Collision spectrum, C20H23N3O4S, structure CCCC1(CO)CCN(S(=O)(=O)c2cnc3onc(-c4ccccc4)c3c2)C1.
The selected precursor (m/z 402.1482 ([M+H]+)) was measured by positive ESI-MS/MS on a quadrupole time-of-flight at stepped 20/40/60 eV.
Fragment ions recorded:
strong [above 30% of base peak]	140.050; 168.048 [C8H10NOS+]; 197.072 [C12H9N2O+]; 213.067; 261.034; 384.139 [C20H22N3O3S+]; 402.150 [C20H24N3O4S+]
medium [5-30%]	77.039 [C6H5+]; 128.050; 142.123 [C8H16NO+]; 184.044; 185.072; 195.056 [C12H7N2O+]; 196.063; 211.051; 259.018
